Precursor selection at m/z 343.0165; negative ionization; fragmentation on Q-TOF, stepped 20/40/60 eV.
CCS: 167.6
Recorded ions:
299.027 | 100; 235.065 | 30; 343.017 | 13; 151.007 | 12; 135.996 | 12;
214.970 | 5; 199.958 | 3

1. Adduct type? [M-H]-
2. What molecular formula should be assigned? C13H13ClN2O5S
3. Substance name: 1-(5-chloro-2-cyanobenzenesulfonyl)-3-methoxypyrrolidine-3-carboxylic acid
4. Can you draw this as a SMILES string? O=S(=O)(c1cc(Cl)ccc1C#N)N1CCC(OC)(C(=O)O)C1
